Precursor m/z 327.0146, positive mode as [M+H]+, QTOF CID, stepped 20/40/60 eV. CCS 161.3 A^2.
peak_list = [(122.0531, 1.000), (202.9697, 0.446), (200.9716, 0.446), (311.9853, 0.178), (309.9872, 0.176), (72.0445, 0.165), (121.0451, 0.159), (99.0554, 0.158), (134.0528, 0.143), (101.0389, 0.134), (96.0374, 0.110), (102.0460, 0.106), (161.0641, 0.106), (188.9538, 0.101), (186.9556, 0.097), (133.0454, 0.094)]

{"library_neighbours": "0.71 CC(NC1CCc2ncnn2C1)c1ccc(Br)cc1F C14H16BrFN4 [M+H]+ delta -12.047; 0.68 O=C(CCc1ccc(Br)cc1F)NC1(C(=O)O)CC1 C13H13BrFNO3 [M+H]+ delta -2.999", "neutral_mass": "326.0066", "formula": "C13H12BrFN2O2", "fragments": "309.9872 C13H10BrFNO2+; 200.9716 C8H7BrF+; 134.0528 C9H7F+; 122.0531 C8H7F+; 121.0451 C8H6F+; 101.0389 C8H5+; 99.0554 C4H7N2O+; 72.0445 C3H6NO+", "rdbe": "8", "smiles": "Cc1oncc1NC(=O)CCc1cc(F)ccc1Br", "name": "3-(2-bromo-5-fluorophenyl)-N-(5-methyl-1,2-oxazol-4-yl)propanamide"}
